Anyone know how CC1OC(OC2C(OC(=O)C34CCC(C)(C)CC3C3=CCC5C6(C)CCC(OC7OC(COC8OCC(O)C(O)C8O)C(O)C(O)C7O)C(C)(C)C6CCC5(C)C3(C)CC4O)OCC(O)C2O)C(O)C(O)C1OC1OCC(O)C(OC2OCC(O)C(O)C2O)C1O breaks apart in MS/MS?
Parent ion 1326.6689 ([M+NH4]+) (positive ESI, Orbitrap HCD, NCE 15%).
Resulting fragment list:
**medium, 5–30 %** 111.0440 225.0761 265.0910 [C10H17O8+]
**strong, > 30 %** 243.0859 279.1078 [C11H19O8+] 411.1501 [C16H27O12+] 437.3401 455.3512
